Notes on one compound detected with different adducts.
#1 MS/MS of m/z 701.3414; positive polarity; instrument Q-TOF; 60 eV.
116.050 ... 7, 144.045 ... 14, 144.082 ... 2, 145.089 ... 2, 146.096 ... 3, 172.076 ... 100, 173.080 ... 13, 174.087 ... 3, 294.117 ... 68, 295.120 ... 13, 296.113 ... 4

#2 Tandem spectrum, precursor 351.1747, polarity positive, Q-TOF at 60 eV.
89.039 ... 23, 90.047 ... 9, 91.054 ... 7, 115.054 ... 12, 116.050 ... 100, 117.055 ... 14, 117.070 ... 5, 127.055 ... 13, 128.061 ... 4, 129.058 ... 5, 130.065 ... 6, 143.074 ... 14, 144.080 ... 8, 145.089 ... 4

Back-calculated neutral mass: 350.1671 from 701.3414 as [2M+H]+; 350.1674 from 351.1747 as [M+H]+.
Formula: C18H26N2O3S. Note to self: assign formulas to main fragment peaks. from the [M+H]+ precursor, 143.074 C10H9N+, 127.055 C10H7+, 116.050 C8H6N+, 90.047 C7H6+, 89.039 C7H5+. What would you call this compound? N-cyclopropyl-4-[(N-cyclopropylbutane-1-sulfonamido)methyl]benzamide. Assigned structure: C(CCC)S(=O)(=O)N(Cc1ccc(C(=O)NC2CC2)cc1)C1CC1.
